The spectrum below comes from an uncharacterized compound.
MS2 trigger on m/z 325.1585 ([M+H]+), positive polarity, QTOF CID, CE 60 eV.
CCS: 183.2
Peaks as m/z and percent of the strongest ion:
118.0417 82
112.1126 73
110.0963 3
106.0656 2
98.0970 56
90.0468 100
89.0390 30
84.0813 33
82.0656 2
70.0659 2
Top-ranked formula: C16H24N2O3S. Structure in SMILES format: CCN1CCCC1CNC(=O)c1ccc(CS(C)(=O)=O)cc1. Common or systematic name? N-[(1-ethylpyrrolidin-2-yl)methyl]-4-(methanesulfonylmethyl)benzamide.
